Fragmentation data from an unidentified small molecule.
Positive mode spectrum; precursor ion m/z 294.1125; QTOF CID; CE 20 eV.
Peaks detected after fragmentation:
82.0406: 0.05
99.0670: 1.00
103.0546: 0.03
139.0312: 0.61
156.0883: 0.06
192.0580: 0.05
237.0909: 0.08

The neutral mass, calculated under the [M+H]+ assumption, is 294.1125 - 1.0073 = 293.1052 Da.
33 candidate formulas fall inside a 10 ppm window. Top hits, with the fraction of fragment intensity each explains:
C8H13F2N7O3 +1.5 ppm, 100%
C11H15N7OS -2.2 ppm, 100%
C13H16ClN5O +3.0 ppm, 100%
C12H16N5O2P +3.6 ppm, 100%
C13H16ClN5O and C8H13F2N7O3 tie on the fragments. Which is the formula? C13H16ClN5O (+3.0 ppm, RDBE 8).
Consistent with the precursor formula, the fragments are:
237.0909 C11H14ClN4+, loss of C2H3NO
156.0883 C5H10N5O+, loss of C8H7Cl
139.0312 C8H8Cl+, loss of C5H9N5O
99.0670 C3H7N4+, loss of C10H10ClNO
82.0406 C3H4N3+, loss of C10H13ClN2O
Possible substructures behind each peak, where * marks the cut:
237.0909 *NCc1cn(C(C)c2ccc(Cl)cc2)nn1
156.0883 *n1cc(CNC(=O)NC)nn1
139.0312 *C(C)c1ccc(Cl)cc1
99.0670 *NCc1cn(*)nn1
Confirmed: CNC(=O)NCc1cn(C(C)c2ccc(Cl)cc2)nn1 (C13H16ClN5O).
